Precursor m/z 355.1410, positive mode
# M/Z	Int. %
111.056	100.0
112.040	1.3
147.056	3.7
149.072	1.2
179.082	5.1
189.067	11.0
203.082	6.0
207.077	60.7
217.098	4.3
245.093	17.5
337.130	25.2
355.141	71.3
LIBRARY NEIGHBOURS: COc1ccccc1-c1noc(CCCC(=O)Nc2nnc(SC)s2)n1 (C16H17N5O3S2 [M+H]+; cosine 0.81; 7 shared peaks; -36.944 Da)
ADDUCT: [M+H]+
FORMULA: C18H18N4O4
FRAGMENTS: 337.130 C18H17N4O3+; 245.093 C13H13N2O3+; 203.082 C11H11N2O2+; 189.067 C10H9N2O2+; 111.056 C5H7N2O+
SMILES: COc1ccc(-c2noc(CCCC(=O)Nc3ccncc3O)n2)cc1
INSTRUMENT: Bruker timsTOF Pro 2
COLLISION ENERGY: 20 eV
CCS: 180.2
